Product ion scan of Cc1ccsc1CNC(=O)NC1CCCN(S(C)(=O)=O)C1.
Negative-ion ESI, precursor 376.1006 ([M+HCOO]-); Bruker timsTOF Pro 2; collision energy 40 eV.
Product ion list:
strong (>30%): 177.070 [C6H13N2O2S-]
medium (5-30%): 93.996 [CH4NO2S-] 78.986 [CH3O2S-] 203.050 [C7H11N2O3S-] 97.017 97.011 [C5H5S-]
weak (<5%): 63.965
Ion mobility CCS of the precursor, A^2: 183.7
